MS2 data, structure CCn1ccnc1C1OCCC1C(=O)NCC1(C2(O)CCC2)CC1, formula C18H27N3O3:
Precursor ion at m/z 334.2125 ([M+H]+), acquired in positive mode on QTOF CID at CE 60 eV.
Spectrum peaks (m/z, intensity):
30-100%: [121.0765 [C7H9N2+], 137.1079 [C8H13N2+], 149.1081 [C9H13N2+], 167.1185 [C9H15N2O+]]
5-30%: [119.0609 [C7H7N2+], 125.0713 [C6H9N2O+], 135.0922 [C8H11N2+], 136.0996 [C8H12N2+]]
Ion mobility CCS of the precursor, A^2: 183.6
